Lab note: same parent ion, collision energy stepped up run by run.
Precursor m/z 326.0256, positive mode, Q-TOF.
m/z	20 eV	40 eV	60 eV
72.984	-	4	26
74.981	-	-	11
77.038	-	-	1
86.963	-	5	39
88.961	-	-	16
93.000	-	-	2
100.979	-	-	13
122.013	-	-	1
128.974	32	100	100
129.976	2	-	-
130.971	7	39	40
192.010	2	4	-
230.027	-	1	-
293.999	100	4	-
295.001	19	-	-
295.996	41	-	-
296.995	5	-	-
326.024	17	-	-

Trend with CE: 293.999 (C13H9ClNO3S+) dominant early, 128.974 (C5H2ClO2+) dominant late.
Adduct	[M+H]+
Fragments	293.999 C13H9ClNO3S+, 128.974 C5H2ClO2+, 100.979 C4H2ClO+, 72.984 C3H2Cl+
Formula	C14H12ClNO4S
Name	methyl 2-(2-chlorofuran-3-amido)-4H,5H,6H-cyclopenta[b]thiophene-3-carboxylate
Smiles	COC(=O)c1c(NC(=O)c2ccoc2Cl)sc2c1CCC2
